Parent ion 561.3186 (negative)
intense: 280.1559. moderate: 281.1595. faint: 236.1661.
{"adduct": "[2M-H]-", "formula": "C15H23NO4", "fragments": "280.1559 C15H22NO4-; 236.1661 C14H22NO2-", "smiles": "C(=O)(O)C1CC2CC(NC(=O)C3(OCC)CCC3)C2C1", "instrument": "Bruker timsTOF Pro 2", "collision_energy": "40 eV", "ccs": "239.2"}
